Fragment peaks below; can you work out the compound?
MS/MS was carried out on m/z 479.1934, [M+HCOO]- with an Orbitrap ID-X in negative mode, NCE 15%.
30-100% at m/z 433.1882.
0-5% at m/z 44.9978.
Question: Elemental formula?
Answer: C24H26N4O4
Question: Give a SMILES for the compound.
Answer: COC(=O)c1ccc(C(=O)NCc2nn(CCN3CCCC3)c(=O)c3ccccc23)cc1
